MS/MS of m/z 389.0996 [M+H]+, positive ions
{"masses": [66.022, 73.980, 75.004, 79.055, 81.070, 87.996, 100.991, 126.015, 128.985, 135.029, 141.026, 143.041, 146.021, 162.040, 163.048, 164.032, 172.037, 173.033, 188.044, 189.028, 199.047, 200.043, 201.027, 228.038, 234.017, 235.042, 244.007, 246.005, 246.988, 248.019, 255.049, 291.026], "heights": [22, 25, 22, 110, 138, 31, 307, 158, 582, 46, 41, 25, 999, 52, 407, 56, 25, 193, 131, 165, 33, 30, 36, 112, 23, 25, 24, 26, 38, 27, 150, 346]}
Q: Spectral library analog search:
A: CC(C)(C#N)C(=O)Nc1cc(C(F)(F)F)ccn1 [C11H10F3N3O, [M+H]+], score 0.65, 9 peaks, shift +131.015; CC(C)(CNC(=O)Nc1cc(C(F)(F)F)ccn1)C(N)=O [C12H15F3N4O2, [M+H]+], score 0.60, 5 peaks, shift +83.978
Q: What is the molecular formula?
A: C16H16ClF3N4O2
Q: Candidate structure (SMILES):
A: c1(-n2ncc(NC3CCC(O)CC3)c(Cl)c2=O)ccc(C(F)(F)F)cn1
Q: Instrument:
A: Bruker timsTOF Pro 2
Q: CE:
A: 60 eV
Q: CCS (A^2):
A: 187.9
